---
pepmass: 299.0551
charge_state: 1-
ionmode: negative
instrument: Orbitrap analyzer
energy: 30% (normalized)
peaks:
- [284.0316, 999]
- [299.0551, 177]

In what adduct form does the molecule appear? [M-H]-. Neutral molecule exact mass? 300.0634. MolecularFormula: C16H12O6. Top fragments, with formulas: 284.0316 C15H8O6-. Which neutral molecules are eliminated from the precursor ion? CH3 (a methyl radical) to 284.0316. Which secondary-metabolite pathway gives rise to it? Shikimates and Phenylpropanoids / Flavonoids / Flavones. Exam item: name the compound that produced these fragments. Diosmetin. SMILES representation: COc1ccc(-c2cc(=O)c3c(O)cc(O)cc3o2)cc1O. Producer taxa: Salvia nutans, Salvia candidissima, Origanum vulgare, Mentha spicata, among others.
